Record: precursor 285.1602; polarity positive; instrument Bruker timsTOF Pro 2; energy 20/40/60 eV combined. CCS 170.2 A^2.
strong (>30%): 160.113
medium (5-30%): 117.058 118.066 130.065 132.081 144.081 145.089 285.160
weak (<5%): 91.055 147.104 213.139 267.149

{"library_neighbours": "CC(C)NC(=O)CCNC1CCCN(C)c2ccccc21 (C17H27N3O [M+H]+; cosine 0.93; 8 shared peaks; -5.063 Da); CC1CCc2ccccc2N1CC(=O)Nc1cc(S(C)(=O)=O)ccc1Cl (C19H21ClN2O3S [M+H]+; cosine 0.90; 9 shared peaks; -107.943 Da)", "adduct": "[M+H]+", "candidate_formulas": "C10H20N8S (-0.8 ppm), C17H20N2O2 (+1.6 ppm), C11H22F2N2O4 (-6.5 ppm), C9H25ClN6S (-7.3 ppm), C13H26ClFO3 (-8.9 ppm); 23 CHNOPSFCl formulas within 10 ppm", "formula": "C17H20N2O2", "precursor_ion": "C17H21N2O2+", "fragments": "213.139 C14H17N2+; 160.113 C11H14N+; 145.089 C10H11N+; 144.081 C10H10N+; 132.081 C9H10N+; 130.065 C9H8N+; 118.066 C8H8N+; 117.058 C8H7N+", "smiles": "c1cccc2c1N(Cc1noc3c1COCC3)CC2(C)C"}
